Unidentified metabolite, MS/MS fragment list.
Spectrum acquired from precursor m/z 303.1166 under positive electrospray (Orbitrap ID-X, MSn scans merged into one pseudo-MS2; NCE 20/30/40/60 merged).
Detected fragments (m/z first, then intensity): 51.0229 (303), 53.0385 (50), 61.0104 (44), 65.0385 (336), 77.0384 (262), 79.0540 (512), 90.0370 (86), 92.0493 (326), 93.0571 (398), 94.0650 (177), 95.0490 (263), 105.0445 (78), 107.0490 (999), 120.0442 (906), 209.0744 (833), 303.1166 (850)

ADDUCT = [M+H]+
NEUTRAL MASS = 302.1089
PRECURSOR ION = C16H19N2O2S+
FORMULA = C16H18N2O2S
GROUPS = amide, thioether, pyridine, furan
SMILES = C1CN(C(=O)Cc2cccnc2)CCSC1c1ccco1
